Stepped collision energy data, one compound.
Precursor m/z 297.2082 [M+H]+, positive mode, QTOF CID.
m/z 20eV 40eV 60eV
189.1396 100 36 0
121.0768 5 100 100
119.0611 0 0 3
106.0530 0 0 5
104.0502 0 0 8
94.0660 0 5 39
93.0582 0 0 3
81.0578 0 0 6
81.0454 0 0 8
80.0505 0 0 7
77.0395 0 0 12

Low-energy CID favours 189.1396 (C12H17N2+), whereas high-energy CID favours 121.0768 (C7H9N2+).
Interpreted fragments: 189.1396 C12H17N2+, 121.0768 C7H9N2+, 94.0660 C6H8N+, 77.0395 C6H5+. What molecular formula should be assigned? C18H24N4. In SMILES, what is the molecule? c1cncc(CNC2CCCc3cn(C4CCCC4)nc32)c1.
